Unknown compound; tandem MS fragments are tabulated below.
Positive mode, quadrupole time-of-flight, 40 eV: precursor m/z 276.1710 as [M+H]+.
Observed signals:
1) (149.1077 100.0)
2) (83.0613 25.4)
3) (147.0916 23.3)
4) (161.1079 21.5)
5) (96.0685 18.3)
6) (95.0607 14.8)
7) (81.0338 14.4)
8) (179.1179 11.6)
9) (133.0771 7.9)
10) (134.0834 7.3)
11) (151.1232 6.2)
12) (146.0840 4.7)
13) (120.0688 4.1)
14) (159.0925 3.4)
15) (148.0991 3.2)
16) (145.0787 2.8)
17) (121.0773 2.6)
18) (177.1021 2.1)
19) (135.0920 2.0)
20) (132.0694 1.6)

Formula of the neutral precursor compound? C15H21N3O2. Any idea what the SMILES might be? Cn1ccnc1C(NCc1ccco1)C1CCOCC1.
